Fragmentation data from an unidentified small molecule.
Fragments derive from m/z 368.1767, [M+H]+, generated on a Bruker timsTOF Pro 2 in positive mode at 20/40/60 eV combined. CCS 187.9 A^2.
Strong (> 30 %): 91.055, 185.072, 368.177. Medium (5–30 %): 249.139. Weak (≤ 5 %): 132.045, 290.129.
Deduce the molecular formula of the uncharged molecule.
C24H21N3O
Deduced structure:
O=C(Nc1ccccc1Cc1ccccc1)c1cnn(Cc2ccccc2)c1
